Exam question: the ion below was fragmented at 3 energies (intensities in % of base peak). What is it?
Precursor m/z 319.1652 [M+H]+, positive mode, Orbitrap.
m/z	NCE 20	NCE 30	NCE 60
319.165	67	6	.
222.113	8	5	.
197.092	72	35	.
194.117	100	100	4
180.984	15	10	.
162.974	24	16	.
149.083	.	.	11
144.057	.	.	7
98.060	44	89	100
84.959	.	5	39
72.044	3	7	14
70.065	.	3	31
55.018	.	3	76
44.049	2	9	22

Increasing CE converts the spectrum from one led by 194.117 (C11H16NO2+) to one led by 98.060 (C5H8NO+).
{"fragments": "197.092 C9H13N2O3+; 194.117 C11H16NO2+; 149.083 C9H11NO+; 98.060 C5H8NO+; 72.044 C3H6NO+; 70.065 C4H8N+; 55.018 C3H3O+; 44.049 C2H6N+", "formula": "C17H22N2O4", "smiles": "c1ccc(OC)cc1C1CN(C(=O)C2CCCC(=O)N2)CCO1"}
